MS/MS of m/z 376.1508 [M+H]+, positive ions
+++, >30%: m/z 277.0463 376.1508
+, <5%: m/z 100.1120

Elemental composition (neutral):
C19H25N3OS2
Identify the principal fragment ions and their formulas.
277.0463 C13H13N2OS2+
Ring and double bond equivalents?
9
Propose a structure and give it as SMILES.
CC1CCN(C(=O)CSc2ncnc3sc4c(c23)CCC(C)C4)CC1
MS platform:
Orbitrap ID-X
Energy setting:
20% (normalized)
